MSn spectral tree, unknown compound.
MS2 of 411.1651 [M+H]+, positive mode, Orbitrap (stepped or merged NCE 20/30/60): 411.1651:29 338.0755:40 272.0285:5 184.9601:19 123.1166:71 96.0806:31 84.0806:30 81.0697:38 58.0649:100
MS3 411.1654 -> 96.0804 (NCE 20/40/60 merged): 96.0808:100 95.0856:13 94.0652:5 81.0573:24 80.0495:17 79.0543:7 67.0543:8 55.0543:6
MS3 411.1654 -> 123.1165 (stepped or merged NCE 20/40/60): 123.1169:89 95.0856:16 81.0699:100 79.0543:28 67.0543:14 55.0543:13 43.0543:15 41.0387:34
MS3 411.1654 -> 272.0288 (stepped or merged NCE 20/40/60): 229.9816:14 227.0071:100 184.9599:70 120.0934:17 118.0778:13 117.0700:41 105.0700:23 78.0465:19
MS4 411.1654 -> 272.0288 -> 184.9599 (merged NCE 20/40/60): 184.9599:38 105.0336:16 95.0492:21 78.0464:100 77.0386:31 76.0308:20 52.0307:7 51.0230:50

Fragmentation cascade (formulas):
C20H32BrN2O2+ -(C14H22BrNO2)-> C6H10N+
C20H32BrN2O2+ -(C11H17BrN2O2)-> C9H15+
C20H32BrN2O2+ -(C9H17N)-> C11H15BrNO2+ -(C4H9NO)-> C7H6BrO+
formula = C20H31BrN2O2
smiles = CC(C)c1ccc(OCC(=O)NC2CC(C)(C)NC(C)(C)C2)c(Br)c1
